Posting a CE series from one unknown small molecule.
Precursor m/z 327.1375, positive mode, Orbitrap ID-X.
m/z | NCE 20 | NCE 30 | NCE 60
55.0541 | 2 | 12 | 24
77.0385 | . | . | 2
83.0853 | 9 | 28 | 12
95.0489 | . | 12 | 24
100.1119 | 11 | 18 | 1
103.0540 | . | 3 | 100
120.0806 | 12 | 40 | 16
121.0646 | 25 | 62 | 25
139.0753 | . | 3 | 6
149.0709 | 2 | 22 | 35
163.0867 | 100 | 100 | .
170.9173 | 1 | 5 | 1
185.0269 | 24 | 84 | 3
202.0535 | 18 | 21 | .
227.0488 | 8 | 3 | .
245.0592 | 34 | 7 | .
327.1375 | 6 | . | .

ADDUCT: [M+H]+
FRAGMENTS: 245.0592 C9H13N2O4S+, 202.0535 C8H12NO3S+, 185.0269 C8H9O3S+, 121.0646 C8H9O+, 103.0540 C8H7+, 100.1119 C6H14N+, 95.0489 C6H7O+, 83.0853 C6H11+
FORMULA: C15H22N2O4S
SMILES: CC(O)c1ccc(S(=O)(=O)NC(=O)NC2CCCCC2)cc1
NAME: Hydroxyhexamide
